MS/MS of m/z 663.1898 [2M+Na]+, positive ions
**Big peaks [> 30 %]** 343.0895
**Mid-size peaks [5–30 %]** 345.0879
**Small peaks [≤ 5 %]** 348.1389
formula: C16H17FN2O2S
precursor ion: C32H34F2N4NaO4S2+
instrument: Bruker timsTOF Pro 2
collision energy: 20 eV
ccs: 241.9
